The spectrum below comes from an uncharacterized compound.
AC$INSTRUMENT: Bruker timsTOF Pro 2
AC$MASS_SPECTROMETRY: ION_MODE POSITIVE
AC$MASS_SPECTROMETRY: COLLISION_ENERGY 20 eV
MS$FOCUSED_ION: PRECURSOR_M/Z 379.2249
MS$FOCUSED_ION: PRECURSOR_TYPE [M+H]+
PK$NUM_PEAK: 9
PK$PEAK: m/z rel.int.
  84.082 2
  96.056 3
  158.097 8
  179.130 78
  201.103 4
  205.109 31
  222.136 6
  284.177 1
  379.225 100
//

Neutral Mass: 378.2168
Precursor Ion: C21H27N6O+
Fragments: 222.136 C10H16N5O+; 205.109 C10H13N4O+; 201.103 C12H13N2O+; 179.130 C9H15N4+; 158.097 C11H12N+
Diagnostic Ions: 84.082 = tetrahydropyridinium (piperidine type)
Formula: C21H26N6O
Rdbe: 12
Groups: aniline nitrogen; urea; benzene ring; indole; piperidine
Smiles: c1(C)cccc2[nH]cc(CCNC(=O)N3CCC(Nc4cccnn4)CC3)c12
